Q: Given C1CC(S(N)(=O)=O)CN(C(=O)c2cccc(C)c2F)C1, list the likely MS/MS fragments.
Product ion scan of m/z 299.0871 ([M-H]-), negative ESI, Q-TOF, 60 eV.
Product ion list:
61.9712 = 16 "NOS-"; 63.9632 = 28 "O2S-"; 78.9734 = 73 "HNO2S-"; 79.9819 = 100 "H2NO2S-"; 89.0393 = 14 "C7H5-"; 109.0467 = 5 "C7H6F-"
Collision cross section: 169.1
